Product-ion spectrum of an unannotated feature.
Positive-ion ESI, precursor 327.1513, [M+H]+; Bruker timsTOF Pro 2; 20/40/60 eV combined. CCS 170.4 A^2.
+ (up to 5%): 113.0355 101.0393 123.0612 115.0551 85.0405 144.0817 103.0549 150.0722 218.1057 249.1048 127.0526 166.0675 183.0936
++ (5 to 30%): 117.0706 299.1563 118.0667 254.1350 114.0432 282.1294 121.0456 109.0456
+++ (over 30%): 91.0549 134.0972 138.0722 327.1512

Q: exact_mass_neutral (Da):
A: 326.1431
Q: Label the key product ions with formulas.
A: 299.1563 C18H20FN2O+, 282.1294 C18H17FNO+, 254.1350 C17H17FN+, 138.0722 C8H9FN+, 114.0432 C4H6N2O2+
Q: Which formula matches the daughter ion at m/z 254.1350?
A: C17H17FN+
Q: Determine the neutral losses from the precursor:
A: CO (carbon monoxide) to 299.1563; CH3NO (formamide (or NH3 + CO)) to 282.1294
Q: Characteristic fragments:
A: 109.0456 = fluorobenzyl
Q: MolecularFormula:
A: C19H19FN2O2
Q: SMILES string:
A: O=C1NC(Cc2cccc(F)c2)C(=O)NC1CCc1ccccc1
Q: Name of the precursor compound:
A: (6R)-3-[(3-fluorophenyl)methyl]-6-(2-phenylethyl)piperazine-2,5-dione
